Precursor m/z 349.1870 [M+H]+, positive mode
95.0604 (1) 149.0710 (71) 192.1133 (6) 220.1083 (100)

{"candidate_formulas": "C17H24N4O4 (-0.1 ppm), C12H27F3N4O2S (-2.8 ppm), C14H25FN4O5 (-3.4 ppm), C10H21FN10O3 (+4.3 ppm); 23 CHNOPSFCl formulas within 5 ppm", "formula": "C17H24N4O4", "fragments": "220.1083 C11H14N3O2+, 192.1133 C10H14N3O+, 149.0710 C8H9N2O+", "groups": "carboxylic acid; amide; piperidine; pyrazole", "smiles": "CN(CC(=O)N1CCCC(C(=O)O)C1)C(=O)C1CC1c1cnn(C)c1", "instrument": "Orbitrap ID-X", "collision_energy": "NCE 20"}
